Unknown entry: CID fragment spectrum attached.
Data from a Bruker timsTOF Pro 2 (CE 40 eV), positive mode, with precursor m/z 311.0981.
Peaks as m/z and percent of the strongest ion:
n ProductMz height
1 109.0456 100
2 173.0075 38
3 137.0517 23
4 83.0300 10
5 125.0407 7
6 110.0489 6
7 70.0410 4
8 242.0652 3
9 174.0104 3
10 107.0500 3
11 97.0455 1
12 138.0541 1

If [M+H]+ is correct, the neutral compound is 311.0981 - 1.0073 = 310.0908 Da.
Accurate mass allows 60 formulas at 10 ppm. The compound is C13H15FN4O2S (+2.7 ppm, 8 rings plus double bonds).
Proposed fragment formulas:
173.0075 C7H6FO2S+, loss of C6H10N4
109.0456 C7H6F+, loss of C6H10N4O2S; fluorobenzyl
70.0410 C2H4N3+, loss of C11H12FNO2S
Fragment-to-structure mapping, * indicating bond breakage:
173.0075 *S(=O)(=O)c1cc(C)ccc1F
109.0456 *c1cc(C)ccc1F
70.0410 *n1cncn1
Candidate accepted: S(=O)(=O)(c1cc(C)ccc1F)N1CCC(n2cncn2)C1, C13H15FN4O2S.
